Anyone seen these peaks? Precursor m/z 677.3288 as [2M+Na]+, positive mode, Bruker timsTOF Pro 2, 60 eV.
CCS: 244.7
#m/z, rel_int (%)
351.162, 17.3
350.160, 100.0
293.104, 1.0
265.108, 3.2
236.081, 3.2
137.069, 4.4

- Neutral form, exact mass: 327.1695
- Which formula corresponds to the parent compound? C17H21N5O2
- Enter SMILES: CCN1CN(C(=O)NC(C)c2ccccc2-n2cccn2)CC1=O
